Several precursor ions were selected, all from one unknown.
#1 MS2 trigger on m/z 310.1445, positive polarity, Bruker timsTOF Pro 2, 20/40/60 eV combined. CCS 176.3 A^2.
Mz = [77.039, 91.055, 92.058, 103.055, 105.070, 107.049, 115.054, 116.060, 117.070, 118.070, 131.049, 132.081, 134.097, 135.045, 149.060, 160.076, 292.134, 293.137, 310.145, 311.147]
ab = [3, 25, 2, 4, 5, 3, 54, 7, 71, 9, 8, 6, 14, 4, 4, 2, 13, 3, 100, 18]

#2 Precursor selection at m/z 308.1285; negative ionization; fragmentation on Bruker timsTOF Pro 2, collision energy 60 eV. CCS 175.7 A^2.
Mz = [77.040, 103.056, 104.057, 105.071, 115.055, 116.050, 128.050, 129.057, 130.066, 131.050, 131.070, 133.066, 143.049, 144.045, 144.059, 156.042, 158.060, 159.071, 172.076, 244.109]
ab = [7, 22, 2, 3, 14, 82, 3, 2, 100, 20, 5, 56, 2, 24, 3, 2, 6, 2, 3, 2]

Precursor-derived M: 309.1372 from 310.1445 as [M+H]+, 309.1358 from 308.1285 as [M-H]-.
formula	C19H19NO3
fragments	from the [M+H]+ precursor, 292.134 C19H18NO2+; 134.097 C9H12N+; 117.070 C9H9+; 115.054 C9H7+; 91.055 C7H7+
smiles	CC1c2ccccc2CN1C(=O)CCc1ccc(C(=O)O)cc1
